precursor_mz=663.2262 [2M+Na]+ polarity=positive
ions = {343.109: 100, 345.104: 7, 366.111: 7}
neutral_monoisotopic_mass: 320.1195. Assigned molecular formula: C16H20N2O3S. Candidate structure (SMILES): C1(C(=O)NC2CCCc3occc32)CSC2(C)CCC(=O)N12. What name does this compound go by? 7a-methyl-5-oxo-N-(4,5,6,7-tetrahydro-1-benzofuran-4-yl)-hexahydropyrrolo[2,1-b][1,3]thiazole-3-carboxamide. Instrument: Bruker timsTOF Pro 2. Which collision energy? 40 eV. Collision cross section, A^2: 256.2.
